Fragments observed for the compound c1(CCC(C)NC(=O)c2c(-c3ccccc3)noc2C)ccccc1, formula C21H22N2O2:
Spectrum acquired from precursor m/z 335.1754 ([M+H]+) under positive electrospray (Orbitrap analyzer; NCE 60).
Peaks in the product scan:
m/z = 144.0448 91.0543 116.0498 43.0179 95.0493 105.0450
norm. int. = 1.00 0.47 0.09 0.07 0.06 0.02
